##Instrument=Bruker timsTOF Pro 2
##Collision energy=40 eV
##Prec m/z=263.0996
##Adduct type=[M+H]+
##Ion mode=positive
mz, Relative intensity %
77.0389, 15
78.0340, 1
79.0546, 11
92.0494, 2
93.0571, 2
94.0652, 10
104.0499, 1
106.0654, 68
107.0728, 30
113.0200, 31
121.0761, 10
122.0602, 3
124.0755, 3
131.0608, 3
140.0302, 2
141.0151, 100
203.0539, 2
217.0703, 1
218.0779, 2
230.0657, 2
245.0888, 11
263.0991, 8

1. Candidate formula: C14H12F2N2O
2. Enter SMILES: Cc1ccc(CNC(=O)c2ccc(F)c(F)c2)cn1
